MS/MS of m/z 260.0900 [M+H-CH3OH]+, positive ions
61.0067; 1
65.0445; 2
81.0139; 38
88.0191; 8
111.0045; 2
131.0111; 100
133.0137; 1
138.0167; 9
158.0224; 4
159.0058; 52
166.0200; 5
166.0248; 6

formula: C13H16F3NO3
fragments: 159.0058 C7H2F3O+, 158.0224 C7H3F3N+, 131.0111 C6H2F3+
rdbe: 5
name: 2,4,5-trifluoro-N-(4-hydroxy-1-methoxy-2-methylbutan-2-yl)benzamide
smiles: COCC(C)(CCO)NC(=O)c1cc(F)c(F)cc1F
instrument: Bruker timsTOF Pro 2
collision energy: 60 eV
ccs: 148.2
